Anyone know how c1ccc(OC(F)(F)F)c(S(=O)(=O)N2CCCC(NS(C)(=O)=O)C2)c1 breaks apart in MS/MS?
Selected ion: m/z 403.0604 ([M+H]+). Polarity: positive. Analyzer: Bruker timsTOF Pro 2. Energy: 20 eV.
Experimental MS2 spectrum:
254.009	15
288.050	4
308.056	100
310.054	8
403.061	22
